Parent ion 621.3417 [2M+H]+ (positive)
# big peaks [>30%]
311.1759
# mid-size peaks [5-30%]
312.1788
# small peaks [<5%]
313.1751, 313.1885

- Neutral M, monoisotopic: 310.1681
- Which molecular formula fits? C19H22N2O2
- Identify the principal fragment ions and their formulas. 311.1759 C19H23N2O2+
- Instrument: Bruker timsTOF Pro 2
- Collision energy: 40 eV
- Collision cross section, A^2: 262.1
